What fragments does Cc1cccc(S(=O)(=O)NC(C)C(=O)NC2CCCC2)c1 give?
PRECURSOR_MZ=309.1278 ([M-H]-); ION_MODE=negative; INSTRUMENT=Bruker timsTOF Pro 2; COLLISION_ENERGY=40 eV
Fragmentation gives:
m_z = [63.9644,91.0560,106.0668,155.0172,170.0281,172.0231,196.0440,309.1286]
abundance = [35,33,277,456,1000,24,113,81]
Ion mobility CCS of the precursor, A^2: 175.9
